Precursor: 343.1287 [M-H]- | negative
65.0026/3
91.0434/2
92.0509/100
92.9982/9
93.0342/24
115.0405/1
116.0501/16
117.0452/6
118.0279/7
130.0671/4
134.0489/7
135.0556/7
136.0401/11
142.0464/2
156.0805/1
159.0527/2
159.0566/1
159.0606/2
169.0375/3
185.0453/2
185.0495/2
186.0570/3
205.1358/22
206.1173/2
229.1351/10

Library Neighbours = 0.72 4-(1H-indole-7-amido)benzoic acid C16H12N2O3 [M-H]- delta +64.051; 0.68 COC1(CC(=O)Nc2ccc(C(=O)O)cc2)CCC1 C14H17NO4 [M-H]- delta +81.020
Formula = C18H20N2O5
Fragments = 229.1351 C14H17N2O-; 205.1358 C12H17N2O-; 92.0509 C6H6N-
Smiles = CC(C)(CC)NC(=O)c1ccc(NC(=O)c2ccc(C(=O)O)o2)cc1
Instrument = Bruker timsTOF Pro 2
Collision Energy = 60 eV
Ccs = 189.8
